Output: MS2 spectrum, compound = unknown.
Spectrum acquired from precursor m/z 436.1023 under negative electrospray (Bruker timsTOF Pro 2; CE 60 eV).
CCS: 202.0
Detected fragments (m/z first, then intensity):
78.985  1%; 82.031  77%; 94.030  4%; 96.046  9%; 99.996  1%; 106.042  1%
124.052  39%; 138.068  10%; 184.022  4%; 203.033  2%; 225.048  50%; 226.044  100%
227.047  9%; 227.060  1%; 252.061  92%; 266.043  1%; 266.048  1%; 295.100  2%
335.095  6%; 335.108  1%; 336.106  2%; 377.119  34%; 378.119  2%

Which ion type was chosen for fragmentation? [M-H]-. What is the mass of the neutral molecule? 437.1093. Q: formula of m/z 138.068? C6H8N3O-. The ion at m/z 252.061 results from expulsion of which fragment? C6H8N4OS. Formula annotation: C20H19N7OS2. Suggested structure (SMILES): O=C(CN1CCN(c2ncnc3sc(-c4ccccc4)cc23)CC1)Nc1nncs1.
